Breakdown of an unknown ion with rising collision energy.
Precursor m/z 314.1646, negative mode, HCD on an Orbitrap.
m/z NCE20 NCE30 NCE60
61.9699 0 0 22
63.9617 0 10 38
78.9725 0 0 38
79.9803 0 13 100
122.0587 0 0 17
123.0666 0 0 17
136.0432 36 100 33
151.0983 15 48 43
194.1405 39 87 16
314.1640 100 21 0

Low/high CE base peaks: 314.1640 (C13H24N5O2S-) / 79.9803 (H2NO2S-).
{"adduct": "[M-H]-", "fragments": "194.1405 C9H16N5-; 151.0983 C7H11N4-; 136.0432 C4H10NO2S-; 123.0666 C5H7N4-; 122.0587 C5H6N4-; 79.9803 H2NO2S-; 78.9725 HNO2S-; 63.9617 O2S-", "formula": "C13H25N5O2S", "smiles": "CCCCS(=O)(=O)NCCNc1cc(NCC)nc(C)n1"}
